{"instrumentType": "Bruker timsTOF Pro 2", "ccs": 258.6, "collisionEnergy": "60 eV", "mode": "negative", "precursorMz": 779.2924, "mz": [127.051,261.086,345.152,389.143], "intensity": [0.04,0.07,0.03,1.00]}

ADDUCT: [2M-H]-
NEUTRAL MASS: 390.1503
FORMULA: C19H20F2N4O3
SMILES: O=C(c1cc2c(F)c(F)ccc2[nH]1)N1CCC(N2C(=O)OC3CNCC32)CC1
